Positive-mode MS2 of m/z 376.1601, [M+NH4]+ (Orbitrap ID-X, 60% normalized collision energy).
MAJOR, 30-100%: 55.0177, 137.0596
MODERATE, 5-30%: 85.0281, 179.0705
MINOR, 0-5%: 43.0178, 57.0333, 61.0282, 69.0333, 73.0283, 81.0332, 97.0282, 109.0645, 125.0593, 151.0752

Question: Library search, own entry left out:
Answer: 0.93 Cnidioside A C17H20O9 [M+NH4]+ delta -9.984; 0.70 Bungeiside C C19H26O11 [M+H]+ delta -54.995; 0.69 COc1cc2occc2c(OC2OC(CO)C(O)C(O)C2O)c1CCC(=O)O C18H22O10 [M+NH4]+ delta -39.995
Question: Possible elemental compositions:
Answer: C16H22O9 (-0.3 ppm), C18H25ClFO2P (-0.6 ppm), C10H21ClF2N8S (-1.0 ppm), C20H23ClN2S (-2.2 ppm), C9H19F5N4O5 (-3.6 ppm); 48 CHNOPSFCl formulas within 5 ppm
Question: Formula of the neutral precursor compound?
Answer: C16H22O9
Question: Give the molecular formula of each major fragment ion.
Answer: 179.0705 C10H11O3+, 151.0752 C9H11O2+, 137.0596 C8H9O2+, 85.0281 C4H5O2+, 55.0177 C3H3O+
Question: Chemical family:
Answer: Organooxygen compounds / Carbohydrates and carbohydrate conjugates
Question: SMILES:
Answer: COc1ccc(CCC(=O)O)c(OC2OC(CO)C(O)C(O)C2O)c1
Question: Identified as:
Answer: 3-(2-Glucosyloxy-4-Methoxyphenyl)propanoic acid
